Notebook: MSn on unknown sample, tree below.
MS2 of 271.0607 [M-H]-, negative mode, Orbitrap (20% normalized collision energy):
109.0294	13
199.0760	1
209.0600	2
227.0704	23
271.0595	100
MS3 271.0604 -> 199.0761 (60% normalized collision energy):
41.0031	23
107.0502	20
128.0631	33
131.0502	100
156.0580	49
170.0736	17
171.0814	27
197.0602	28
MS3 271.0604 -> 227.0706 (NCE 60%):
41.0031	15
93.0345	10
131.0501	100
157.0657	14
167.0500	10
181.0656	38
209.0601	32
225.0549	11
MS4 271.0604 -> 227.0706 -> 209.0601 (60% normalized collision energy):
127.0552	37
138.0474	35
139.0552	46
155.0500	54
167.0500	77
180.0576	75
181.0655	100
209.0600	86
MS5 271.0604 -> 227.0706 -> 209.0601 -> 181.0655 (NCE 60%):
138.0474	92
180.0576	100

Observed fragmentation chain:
C15H11O5- -(C2O3)-> C13H11O2-
C15H11O5- -(CO2)-> C14H11O3- -(H2O)-> C14H9O2- -(CO)-> C13H9O-
1. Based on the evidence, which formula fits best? C15H12O5
2. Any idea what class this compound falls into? Benzofuranones
3. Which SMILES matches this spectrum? Cc1cc(O)c2c(c1)C(=O)OC2c1c(O)cccc1O
